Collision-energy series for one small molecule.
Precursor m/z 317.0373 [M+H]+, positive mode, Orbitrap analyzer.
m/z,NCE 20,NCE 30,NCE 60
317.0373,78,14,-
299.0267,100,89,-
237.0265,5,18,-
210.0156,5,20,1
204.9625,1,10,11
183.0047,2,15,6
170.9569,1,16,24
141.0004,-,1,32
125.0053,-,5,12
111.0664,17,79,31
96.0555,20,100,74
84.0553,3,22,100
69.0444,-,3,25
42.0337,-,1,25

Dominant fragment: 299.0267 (C10H11N4O3S2+) at low energy, 84.0553 (C3H6N3+) at high energy.
1. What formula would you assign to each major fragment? 299.0267 C10H11N4O3S2+, 204.9625 C6H5O4S2+, 170.9569 C6H3O2S2+, 141.0004 C6H5O2S+, 125.0053 C6H5OS+, 111.0664 C4H7N4+, 96.0555 C4H6N3+, 84.0553 C3H6N3+
2. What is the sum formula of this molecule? C10H12N4O4S2
3. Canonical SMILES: Cc1csc(C(=O)O)c1S(=O)(=O)NCc1nncn1C
